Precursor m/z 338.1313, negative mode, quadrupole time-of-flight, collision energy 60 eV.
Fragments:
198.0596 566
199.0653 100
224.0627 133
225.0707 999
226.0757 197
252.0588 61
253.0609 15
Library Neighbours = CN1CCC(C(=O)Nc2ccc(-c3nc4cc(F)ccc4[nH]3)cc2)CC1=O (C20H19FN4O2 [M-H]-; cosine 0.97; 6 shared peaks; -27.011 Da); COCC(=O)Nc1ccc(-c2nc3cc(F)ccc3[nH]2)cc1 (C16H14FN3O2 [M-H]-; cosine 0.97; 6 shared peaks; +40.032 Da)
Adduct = [M-H]-
Candidate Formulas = C19H18FN3O2 (+0.8 ppm), C12H15F2N9O (+5.3 ppm), C14H21N5O3S (+6.1 ppm); 49 CHNOPSFCl formulas within 10 ppm
Formula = C19H18FN3O2
Fragments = 252.0588 C14H7FN3O-, 224.0627 C13H7FN3-
Groups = amide; benzene ring; imidazole; aryl fluoride
Smiles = O=C(Nc1ccc(-c2nc3cc(F)ccc3[nH]2)cc1)C1CCOCC1
Name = N-[4-(5-fluoro-1H-1,3-benzodiazol-2-yl)phenyl]oxane-4-carboxamide
